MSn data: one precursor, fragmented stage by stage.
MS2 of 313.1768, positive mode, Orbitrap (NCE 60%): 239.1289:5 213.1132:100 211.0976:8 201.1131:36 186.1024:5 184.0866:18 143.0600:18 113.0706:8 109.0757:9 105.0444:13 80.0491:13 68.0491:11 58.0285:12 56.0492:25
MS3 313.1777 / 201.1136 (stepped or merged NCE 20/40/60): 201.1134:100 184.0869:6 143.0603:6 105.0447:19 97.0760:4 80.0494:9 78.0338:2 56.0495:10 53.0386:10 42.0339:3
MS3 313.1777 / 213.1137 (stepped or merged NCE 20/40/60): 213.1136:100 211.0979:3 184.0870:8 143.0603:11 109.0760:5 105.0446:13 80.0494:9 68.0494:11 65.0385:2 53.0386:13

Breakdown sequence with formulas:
C16H21N6O+, minus C5H8N2O gives C11H13N4+
C16H21N6O+, minus C4H8N2O gives C12H13N4+
{"adduct": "[M+H]+", "formula": "C16H20N6O", "smiles": "CNC(=O)NC1CN(c2nc(-c3ccncc3)nc(C)c2C)C1"}
